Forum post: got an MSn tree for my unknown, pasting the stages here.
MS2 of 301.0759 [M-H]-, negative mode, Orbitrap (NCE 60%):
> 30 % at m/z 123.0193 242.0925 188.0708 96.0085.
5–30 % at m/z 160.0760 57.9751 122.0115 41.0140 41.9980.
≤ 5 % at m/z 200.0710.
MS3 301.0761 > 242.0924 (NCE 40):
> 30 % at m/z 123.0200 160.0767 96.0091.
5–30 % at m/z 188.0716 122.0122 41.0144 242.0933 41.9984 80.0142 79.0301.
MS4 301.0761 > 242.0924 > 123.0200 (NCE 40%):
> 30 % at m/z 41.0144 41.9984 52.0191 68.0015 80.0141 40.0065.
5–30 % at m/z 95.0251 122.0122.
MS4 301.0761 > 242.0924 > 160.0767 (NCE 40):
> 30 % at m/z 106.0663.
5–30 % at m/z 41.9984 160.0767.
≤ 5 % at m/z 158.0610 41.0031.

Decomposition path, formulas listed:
C14H13N4O2S- -(CHNS)-> C13H12N3O2- -(C8H9N)-> C5H3N2O2-
C14H13N4O2S- -(CHNS)-> C13H12N3O2- -(C3H2N2O)-> C10H10NO-
Formula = C14H14N4O2S
Smiles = Cc1ccc(N2CC(C(=O)Nc3nncs3)CC2=O)cc1
